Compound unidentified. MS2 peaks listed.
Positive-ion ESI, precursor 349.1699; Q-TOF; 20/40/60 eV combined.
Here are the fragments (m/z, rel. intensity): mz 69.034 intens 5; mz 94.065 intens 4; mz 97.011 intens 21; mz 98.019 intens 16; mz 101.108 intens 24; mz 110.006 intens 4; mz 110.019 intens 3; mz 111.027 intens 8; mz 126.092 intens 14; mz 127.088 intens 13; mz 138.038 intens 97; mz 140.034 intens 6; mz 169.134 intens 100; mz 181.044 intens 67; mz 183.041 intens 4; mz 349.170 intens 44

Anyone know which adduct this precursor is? [M+H]+
Empirical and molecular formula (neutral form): C17H24N4O2S
Unsaturation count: 8
Does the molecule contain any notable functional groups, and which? amide, urea, thiazole
SMILES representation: O=C(NCc1nc(C2CC2)cs1)N1CCCN(C(=O)C2CC2)CC1
